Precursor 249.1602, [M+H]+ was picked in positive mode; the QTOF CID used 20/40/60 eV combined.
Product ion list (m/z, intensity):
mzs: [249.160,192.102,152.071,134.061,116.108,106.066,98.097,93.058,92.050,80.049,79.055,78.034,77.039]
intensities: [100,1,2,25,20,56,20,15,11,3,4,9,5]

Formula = C14H20N2O2
Smiles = C1C(C)OC(C)CN1C(=O)CCc1cccnc1
